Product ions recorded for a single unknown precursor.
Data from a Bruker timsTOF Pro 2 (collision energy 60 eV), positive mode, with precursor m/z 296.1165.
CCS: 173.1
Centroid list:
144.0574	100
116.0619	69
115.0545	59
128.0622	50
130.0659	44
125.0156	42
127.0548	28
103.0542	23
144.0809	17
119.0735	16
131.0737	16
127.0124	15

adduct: [M+H]+
formula: C14H18ClN3O2
smiles: CC(NC(=O)C1CNCC1c1ccc(Cl)cc1)C(N)=O
